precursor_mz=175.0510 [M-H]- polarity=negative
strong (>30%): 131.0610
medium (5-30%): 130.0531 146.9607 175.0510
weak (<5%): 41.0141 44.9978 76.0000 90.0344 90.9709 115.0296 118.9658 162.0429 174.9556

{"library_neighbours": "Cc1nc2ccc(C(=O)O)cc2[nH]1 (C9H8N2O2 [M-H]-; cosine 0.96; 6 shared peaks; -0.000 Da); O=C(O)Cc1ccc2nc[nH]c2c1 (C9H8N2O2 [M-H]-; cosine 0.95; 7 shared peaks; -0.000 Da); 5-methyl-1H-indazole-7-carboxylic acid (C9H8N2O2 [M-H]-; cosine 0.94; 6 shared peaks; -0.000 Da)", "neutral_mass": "176.0586", "formula": "C9H8N2O2", "fragments": "131.0610 C8H7N2-, 130.0531 C8H6N2-", "smiles": "Cc1c(C(=O)O)ccc2cncn12", "name": "5-methylimidazo[1,5-a]pyridine-6-carboxylic acid", "instrument": "Orbitrap ID-X", "collision_energy": "merged NCE 15/20/60"}
